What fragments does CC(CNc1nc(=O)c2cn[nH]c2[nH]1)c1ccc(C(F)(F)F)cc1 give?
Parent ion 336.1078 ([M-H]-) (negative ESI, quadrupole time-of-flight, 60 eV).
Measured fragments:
```text
* 66.011=15
* 79.031=3
* 82.041=16
* 107.037=9
* 113.040=7
* 133.016=100
* 150.042=20
* 153.053=5
```
Ion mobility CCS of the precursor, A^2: 178.6
